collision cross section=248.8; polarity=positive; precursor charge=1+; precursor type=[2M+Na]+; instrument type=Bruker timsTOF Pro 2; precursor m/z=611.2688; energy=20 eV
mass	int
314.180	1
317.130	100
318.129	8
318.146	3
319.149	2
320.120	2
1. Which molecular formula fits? C15H22N2O2S
2. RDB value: 6
